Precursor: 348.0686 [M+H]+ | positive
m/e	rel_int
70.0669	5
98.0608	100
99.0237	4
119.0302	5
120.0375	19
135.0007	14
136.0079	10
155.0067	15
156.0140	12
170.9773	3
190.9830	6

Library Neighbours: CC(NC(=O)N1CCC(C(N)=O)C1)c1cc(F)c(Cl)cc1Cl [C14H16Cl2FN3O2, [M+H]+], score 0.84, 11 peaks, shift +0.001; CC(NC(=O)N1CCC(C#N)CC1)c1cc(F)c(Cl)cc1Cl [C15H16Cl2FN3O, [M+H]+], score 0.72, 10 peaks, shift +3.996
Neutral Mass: 347.0604
Formula: C14H16Cl2FN3O2
Fragments: 155.0067 C8H5ClF+; 120.0375 C8H5F+; 98.0608 C5H8NO+
Smiles: CC(NC(=O)NC1CC(=O)N(C)C1)c1cc(F)c(Cl)cc1Cl
Instrument: Bruker timsTOF Pro 2
Collision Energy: 60 eV
